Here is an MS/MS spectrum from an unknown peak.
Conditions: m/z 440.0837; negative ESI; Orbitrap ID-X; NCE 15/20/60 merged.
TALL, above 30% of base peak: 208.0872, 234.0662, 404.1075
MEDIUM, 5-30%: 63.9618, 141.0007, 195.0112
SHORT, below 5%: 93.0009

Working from [M+Cl]-: M = 440.0837 - 34.9694 = 405.1143 Da.
Accurate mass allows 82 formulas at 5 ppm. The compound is C22H19N3O3S (-1.0 ppm, 15 rings plus double bonds).
Explaining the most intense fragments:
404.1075 C22H18N3O3S-, loss of hydrogen chloride (ClH)
234.0662 C14H8N3O-, loss of C8H11ClO2S
208.0872 C13H10N3-, loss of C9H9ClO3S
195.0112 C9H7O3S-, loss of C13H12ClN3
63.9618 O2S-, loss of C22H19ClN3O
Which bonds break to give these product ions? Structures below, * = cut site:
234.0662 *C(=O)Nc1ccccc1-c1nc2ccccc2[nH]1
208.0872 *Nc1ccccc1-c1nc2ccccc2[nH]1
195.0112 *C(=O)c1ccccc1S(=O)(=O)CC
Best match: CCS(=O)(=O)c1ccccc1C(=O)Nc1ccccc1-c1nc2ccccc2[nH]1 [C22H19N3O3S]
